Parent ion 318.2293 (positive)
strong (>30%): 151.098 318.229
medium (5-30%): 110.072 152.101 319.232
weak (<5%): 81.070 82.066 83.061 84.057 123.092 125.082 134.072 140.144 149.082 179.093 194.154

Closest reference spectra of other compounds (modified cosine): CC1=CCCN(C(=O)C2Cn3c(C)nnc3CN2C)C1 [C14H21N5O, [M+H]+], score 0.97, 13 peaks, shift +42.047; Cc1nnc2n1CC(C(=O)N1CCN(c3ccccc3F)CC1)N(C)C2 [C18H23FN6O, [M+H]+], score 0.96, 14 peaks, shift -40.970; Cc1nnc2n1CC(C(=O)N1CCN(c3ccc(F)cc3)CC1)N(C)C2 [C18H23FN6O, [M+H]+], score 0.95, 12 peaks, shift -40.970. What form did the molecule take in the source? [M+H]+. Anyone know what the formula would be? C17H27N5O. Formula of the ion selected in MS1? C17H28N5O+. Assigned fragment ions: 151.098 C7H11N4+, 140.144 C9H18N+, 125.082 C5H9N4+, 110.072 C5H8N3+, 84.057 C3H6N3+. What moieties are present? amide, tertiary amine. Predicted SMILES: Cc1nnc2n1CC(C(=O)N1CC=C(C(C)(C)C)CC1)N(C)C2. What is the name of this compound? 4-tert-butyl-1-{3,7-dimethyl-5H,6H,7H,8H-[1,2,4]triazolo[4,3-a]pyrazine-6-carbonyl}-1,2,3,6-tetrahydropyridine. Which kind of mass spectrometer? Bruker timsTOF Pro 2. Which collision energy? 20/40/60 eV combined. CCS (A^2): 183.9.
